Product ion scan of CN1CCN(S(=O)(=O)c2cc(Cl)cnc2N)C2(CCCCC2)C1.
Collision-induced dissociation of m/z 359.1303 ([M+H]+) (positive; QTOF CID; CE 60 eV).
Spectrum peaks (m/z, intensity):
Mass, I
85.076, 6
92.037, 16
93.070, 5
95.086, 13
96.081, 4
99.995, 27
110.097, 7
115.006, 8
124.112, 4
127.006, 100
138.129, 15
143.001, 5
CCS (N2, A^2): 176.9
